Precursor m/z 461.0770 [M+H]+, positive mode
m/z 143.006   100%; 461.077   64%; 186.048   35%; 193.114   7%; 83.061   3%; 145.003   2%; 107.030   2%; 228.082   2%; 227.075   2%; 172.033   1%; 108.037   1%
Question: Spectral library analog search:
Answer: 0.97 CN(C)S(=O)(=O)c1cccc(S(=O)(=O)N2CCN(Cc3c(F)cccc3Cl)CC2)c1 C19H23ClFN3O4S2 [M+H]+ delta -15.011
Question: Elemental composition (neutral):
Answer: C19H22ClFN2O4S2
Question: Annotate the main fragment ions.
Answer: 193.114 C11H14FN2+; 186.048 C9H10ClFN+; 143.006 C7H5ClF+
Question: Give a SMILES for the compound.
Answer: Cc1ccc(S(C)(=O)=O)cc1S(=O)(=O)N1CCN(Cc2c(F)cccc2Cl)CC1
Question: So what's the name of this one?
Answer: 1-[(2-chloro-6-fluorophenyl)methyl]-4-(5-methanesulfonyl-2-methylbenzenesulfonyl)piperazine
Question: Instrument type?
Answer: Bruker timsTOF Pro 2
Question: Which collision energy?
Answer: 20/40/60 eV combined
Question: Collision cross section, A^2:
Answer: 200.8
